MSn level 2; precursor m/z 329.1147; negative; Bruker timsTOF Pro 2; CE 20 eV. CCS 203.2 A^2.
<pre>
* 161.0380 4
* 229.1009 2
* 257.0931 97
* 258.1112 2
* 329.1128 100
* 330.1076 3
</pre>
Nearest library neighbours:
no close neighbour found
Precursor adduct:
[M-H]-
Exact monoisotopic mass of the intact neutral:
330.1216
Candidate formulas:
C17H18N2O5 (+1.2 ppm), C15H23O6P (-3.8 ppm), C12H22Cl2F2N4 (+9.1 ppm); 64 CHNOPSFCl formulas within 10 ppm
Composition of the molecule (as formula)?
C17H18N2O5
What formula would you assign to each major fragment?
257.0931 C14H13N2O3-
Any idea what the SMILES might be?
Cc1cc(C)c(C(=O)Nc2ccc(C(=O)NCCC(=O)O)cc2)o1
Any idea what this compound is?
3-{[4-(3,5-dimethylfuran-2-amido)phenyl]formamido}propanoic acid
